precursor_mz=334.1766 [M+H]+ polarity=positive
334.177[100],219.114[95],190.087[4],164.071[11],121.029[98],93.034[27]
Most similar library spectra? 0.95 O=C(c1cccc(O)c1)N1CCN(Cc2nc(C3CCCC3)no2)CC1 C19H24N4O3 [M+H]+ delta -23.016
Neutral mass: 333.1689
Proposed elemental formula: C17H23N3O4
Candidate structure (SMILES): O=C(CN1CCN(C(=O)c2cccc(O)c2)CC1)N1CCOCC1
Instrument: Bruker timsTOF Pro 2
Collision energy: 20/40/60 eV combined
CCS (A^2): 186.7
